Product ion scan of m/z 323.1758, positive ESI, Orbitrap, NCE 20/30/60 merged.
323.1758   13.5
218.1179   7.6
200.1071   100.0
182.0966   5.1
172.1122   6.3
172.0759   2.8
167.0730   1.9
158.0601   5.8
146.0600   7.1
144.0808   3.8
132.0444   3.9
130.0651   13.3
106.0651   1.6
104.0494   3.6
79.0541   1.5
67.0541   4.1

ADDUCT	[M+H]+
CANDIDATE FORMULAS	C12H24ClFN6O (+0.3 ppm), C20H22N2O2 (+1.2 ppm), C17H26ClF3 (+3.1 ppm), C12H26N4O4S (+3.3 ppm), C19H27ClO2 (-4.5 ppm); 15 CHNOPSFCl formulas within 5 ppm
FORMULA	C20H22N2O2
FRAGMENTS	200.1071 C13H14NO+, 146.0600 C9H8NO+, 130.0651 C9H8N+
NAME	2-(cyclohexylideneamino)-N-(2-methoxyphenyl)benzamide
SMILES	C1CCC(=Nc2ccccc2C(=O)Nc2ccccc2OC)CC1
